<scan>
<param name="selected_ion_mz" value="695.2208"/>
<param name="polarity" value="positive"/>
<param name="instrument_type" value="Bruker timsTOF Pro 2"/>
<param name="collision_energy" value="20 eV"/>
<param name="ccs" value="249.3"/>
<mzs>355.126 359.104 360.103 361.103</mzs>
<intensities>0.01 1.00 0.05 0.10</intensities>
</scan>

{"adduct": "[2M+Na]+", "formula": "C16H20N2O4S", "precursor_ion": "C32H40N4NaO8S2+"}
